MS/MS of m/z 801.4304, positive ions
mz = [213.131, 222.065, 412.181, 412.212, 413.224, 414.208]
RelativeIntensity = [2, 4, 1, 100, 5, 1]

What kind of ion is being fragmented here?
[2M+Na]+
Which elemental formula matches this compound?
C23H27N5O
Structural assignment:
CN(C(=O)NCc1ccccc1-n1cccn1)C1CCCN(c2ccccc2)C1
MS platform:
Bruker timsTOF Pro 2
Which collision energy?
40 eV
Collision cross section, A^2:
267.6
